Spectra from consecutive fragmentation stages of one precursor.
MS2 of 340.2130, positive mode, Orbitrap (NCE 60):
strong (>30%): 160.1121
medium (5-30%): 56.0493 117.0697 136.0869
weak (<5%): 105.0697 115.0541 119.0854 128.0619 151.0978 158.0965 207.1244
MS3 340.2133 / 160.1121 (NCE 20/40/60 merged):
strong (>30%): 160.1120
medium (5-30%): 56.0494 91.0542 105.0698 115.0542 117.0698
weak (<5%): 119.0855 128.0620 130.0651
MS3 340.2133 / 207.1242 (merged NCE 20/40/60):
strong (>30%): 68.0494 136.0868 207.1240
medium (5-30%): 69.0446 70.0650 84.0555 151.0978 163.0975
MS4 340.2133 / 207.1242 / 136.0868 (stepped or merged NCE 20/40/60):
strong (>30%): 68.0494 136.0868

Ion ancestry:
C19H26N5O+, minus C8H12N4O gives C11H14N+
C19H26N5O+, minus C9H11N gives C10H15N4O+, minus C3H5NO gives C7H10N3+
State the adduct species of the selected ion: [M+H]+
Formula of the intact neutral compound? C19H25N5O
Translate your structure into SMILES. Cc1nc2n(n1)CCCC2NC(=O)C(C)N1CCc2ccccc2C1
